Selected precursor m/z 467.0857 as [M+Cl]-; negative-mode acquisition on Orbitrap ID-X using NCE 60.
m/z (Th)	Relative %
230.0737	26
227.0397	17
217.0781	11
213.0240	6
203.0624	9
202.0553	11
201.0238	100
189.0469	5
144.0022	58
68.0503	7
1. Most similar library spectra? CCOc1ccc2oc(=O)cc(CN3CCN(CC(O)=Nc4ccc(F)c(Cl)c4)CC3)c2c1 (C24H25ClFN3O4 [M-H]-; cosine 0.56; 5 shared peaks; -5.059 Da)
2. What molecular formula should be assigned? C21H19ClF2N4O2
3. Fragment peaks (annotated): 230.0737 C12H9FN3O-; 217.0781 C12H10FN2O-; 203.0624 C11H8FN2O-; 201.0238 C8H7ClFN2O-; 144.0022 C6H4ClFN-
4. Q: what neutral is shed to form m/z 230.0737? C9H10Cl2FNO
5. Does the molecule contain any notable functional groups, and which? amide, lactam, tertiary amine, benzene ring, piperidine, aryl fluoride, aryl chloride
6. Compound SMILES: O=C(CN1CCC2(CC1)N=C(c1cccc(F)c1)C(=O)N2)Nc1ccc(F)c(Cl)c1
